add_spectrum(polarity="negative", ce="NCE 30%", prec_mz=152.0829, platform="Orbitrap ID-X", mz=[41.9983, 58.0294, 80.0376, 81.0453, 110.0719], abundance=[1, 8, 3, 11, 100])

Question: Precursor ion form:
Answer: [M-H]-
Question: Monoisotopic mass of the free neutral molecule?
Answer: 153.0902
Question: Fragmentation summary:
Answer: 110.0719 C5H8N3-; 81.0453 C4H5N2-; 58.0294 C2H4NO-
Question: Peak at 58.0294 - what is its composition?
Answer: C2H4NO-
Question: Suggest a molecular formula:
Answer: C7H11N3O
Question: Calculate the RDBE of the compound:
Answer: 4
Question: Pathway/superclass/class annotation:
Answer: Alkaloids > Histidine alkaloids > Imidazole alkaloids
Question: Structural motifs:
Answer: amide, imidazole
Question: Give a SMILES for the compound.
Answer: CC(=O)NCCc1cnc[nH]1
Question: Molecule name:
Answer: N-Acetylhistamine
